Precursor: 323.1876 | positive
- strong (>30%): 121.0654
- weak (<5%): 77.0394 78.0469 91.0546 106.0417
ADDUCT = [M+H]+
NEUTRAL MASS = 322.1794
CANDIDATE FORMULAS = C19H22N4O (+3.0 ppm), C15H30O5S (-3.3 ppm), C12H19FN10 (+7.8 ppm); 24 CHNOPSFCl formulas within 10 ppm
FORMULA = C19H22N4O
FRAGMENTS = 121.0654 C8H9O+; 91.0546 C7H7+; 78.0469 C6H6+; 77.0394 C6H5+
DIAGNOSTIC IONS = 121.0654 = methoxybenzyl, 91.0546 = benzyl/tropylium, 77.0394 = phenyl
GROUPS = methoxy; tertiary amine; nitrile; benzene ring; pyridine
SMILES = COc1ccc(CN2CCCN(c3cccc(C#N)n3)CC2)cc1
INSTRUMENT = Bruker timsTOF Pro 2
COLLISION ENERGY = 20/40/60 eV combined
CCS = 175.3
